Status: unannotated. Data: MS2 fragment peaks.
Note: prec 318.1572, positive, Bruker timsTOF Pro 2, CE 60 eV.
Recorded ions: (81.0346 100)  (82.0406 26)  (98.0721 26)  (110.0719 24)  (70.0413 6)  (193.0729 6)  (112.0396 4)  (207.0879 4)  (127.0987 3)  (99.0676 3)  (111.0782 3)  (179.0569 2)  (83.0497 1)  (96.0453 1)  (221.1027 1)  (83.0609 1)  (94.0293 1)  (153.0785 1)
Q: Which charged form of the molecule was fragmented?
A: [M+H]+
Q: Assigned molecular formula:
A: C15H19N5O3
Q: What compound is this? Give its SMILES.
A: CCn1cnnc1CNC(=O)C1CC(=O)N(Cc2ccco2)C1
